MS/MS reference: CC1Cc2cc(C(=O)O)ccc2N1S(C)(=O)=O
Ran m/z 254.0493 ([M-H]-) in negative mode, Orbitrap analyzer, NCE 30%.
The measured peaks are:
strong (>30%): 78.9857 [CH3O2S-] 160.0402 [C9H6NO2-] 175.0636 [C10H9NO2-] 210.0590 [C10H12NO2S-]
medium (5-30%): 132.0453 [C8H6NO-] 147.0688 [C9H9NO-] 195.0357 [C9H9NO2S-] 254.0488 [C11H12NO4S-]
weak (<5%): 63.9623 [O2S-] 94.9807 116.0505 [C8H6N-] 130.0660 [C9H8N-] 146.0611 [C9H8NO-] 174.0557 [C10H8NO2-] 180.0121 [C8H6NO2S-]
